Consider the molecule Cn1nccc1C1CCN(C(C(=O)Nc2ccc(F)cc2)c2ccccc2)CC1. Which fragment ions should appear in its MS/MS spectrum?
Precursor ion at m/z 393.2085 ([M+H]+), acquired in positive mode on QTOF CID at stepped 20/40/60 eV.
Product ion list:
393.2090 999 C23H26FN4O+
254.1659 919
200.0877 530 C13H11FN+
150.0357 468 C8H5FNO+
122.0407 286 C7H5FN+
91.0548 273 C7H7+
166.1344 133 C9H16N3+
95.0298 103 C6H4F+
228.0828 65 C14H11FNO+
213.1396 33
211.1239 27
84.0818 24 C5H10N+
Ion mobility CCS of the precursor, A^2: 204.9
